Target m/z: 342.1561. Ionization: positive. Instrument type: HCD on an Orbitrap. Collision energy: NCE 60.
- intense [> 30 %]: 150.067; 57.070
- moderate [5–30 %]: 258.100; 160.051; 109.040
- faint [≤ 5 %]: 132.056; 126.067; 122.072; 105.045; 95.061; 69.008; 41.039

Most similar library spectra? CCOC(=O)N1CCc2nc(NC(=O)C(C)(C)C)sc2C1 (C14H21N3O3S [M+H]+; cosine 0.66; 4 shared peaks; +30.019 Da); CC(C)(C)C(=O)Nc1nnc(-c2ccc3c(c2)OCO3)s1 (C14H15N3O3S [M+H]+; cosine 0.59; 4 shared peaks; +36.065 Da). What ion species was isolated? [M+H]+. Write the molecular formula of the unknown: C17H19N5O3. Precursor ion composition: C17H20N5O3+. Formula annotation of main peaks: 160.051 C8H6N3O+, 150.067 C7H8N3O+, 122.072 C6H8N3+, 109.040 C5H5N2O+, 57.070 C4H9+, 41.039 C3H5+. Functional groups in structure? amide, furan, pyrazole, pyrimidine. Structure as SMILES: c1(=O)cc(C)[nH]c(-n2nc(-c3ccco3)cc2NC(=O)C(C)(C)C)n1.
